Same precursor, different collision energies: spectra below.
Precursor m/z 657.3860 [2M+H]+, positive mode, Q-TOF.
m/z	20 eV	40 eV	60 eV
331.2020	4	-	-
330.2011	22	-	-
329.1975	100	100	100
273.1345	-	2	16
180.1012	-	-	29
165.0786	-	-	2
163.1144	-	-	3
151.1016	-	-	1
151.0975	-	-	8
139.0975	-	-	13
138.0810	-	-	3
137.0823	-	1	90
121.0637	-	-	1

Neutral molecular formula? C18H24N4O2. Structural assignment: CCC(C)c1ccccc1OCC(=O)N1CCn2c(C)nnc2C1.
